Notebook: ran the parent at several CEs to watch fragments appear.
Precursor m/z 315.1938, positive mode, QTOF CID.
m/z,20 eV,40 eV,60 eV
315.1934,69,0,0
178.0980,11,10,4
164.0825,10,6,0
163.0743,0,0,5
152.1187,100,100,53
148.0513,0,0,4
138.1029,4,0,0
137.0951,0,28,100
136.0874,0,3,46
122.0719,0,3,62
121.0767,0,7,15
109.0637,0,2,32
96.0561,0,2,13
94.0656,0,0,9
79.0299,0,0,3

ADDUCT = [M+H]+
FORMULA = C16H22N6O
SMILES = CC(C)(C)c1ccc(NC(=O)NC2CCc3[nH]ncc3C2)nn1
NAME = 1-(6-tert-butylpyridazin-3-yl)-3-(4,5,6,7-tetrahydro-1H-indazol-5-yl)urea
